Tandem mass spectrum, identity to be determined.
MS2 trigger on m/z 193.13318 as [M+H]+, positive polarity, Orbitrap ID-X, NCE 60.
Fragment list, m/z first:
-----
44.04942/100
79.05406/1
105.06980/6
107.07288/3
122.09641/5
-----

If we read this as [M+H]+, the neutral should be 193.13318 - 1.0073 = 192.1259 Da.
Only C11H16N2O fits within 5 ppm (-1.9 ppm, RDBE 5).
Subformula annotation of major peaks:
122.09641 C8H12N+, loss of C3H5NO
107.07288 C7H9N+, loss of C4H8NO
105.06980 C8H9+, loss of C3H8N2O
44.04942 C2H6N+, loss of C9H11NO
Putative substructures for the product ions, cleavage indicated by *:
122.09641 *Nc1c(C)cccc1C
105.06980 *c1c(C)cccc1C
Superclass/class: Xylenes
It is tocainide, C11H16N2O; SMILES string Cc1cccc(C)c1NC(=O)C(C)N.
